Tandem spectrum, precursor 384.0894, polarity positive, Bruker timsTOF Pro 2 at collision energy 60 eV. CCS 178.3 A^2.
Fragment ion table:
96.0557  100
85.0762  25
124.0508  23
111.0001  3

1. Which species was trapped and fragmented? [M+H]+
2. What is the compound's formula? C15H18ClN5O3S
3. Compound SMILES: O=C(CCc1nnc[nH]1)N1CCN(S(=O)(=O)c2ccccc2Cl)CC1
